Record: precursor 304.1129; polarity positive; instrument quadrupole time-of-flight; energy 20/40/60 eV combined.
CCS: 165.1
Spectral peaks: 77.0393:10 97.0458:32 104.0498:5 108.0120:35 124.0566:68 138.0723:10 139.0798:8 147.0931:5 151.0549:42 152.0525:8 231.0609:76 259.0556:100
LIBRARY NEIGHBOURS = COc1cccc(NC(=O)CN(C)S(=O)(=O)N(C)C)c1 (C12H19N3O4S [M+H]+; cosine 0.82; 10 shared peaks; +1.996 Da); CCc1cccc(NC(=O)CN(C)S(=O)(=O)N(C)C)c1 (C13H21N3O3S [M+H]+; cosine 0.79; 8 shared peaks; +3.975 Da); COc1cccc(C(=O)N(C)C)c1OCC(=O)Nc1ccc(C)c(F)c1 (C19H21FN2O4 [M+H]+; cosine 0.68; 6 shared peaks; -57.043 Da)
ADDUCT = [M+H]+
NEUTRAL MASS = 303.1053
FORMULA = C12H18FN3O3S
FRAGMENTS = 259.0556 C10H12FN2O3S+; 231.0609 C9H12FN2O2S+; 124.0566 C7H7FN+
NEUTRAL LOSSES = C2H7N (dimethylamine or ethylamine) to 259.0556
GROUPS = amide; sulfonamide; benzene ring; aryl fluoride
SMILES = Cc1ccc(F)c(NC(=O)CN(C)S(=O)(=O)N(C)C)c1
